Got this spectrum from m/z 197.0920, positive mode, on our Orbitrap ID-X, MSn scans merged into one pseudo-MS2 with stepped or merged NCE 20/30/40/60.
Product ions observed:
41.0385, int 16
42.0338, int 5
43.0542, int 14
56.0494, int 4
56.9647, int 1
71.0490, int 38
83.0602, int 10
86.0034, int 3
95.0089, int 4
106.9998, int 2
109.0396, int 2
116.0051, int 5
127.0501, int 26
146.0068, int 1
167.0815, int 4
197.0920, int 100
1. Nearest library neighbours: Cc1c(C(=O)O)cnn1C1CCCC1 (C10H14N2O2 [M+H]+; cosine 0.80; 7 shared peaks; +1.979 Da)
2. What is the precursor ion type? [M+H]+
3. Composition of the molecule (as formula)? C9H12N2O3
4. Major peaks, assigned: 167.0815 C8H11N2O2+; 127.0501 C5H7N2O2+; 83.0602 C4H7N2+; 71.0490 C4H7O+; 43.0542 C3H7+; 41.0385 C3H5+
5. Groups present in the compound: carboxylic acid; pyrazole
6. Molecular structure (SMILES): Cc1nn(C2CCOC2)cc1C(=O)O
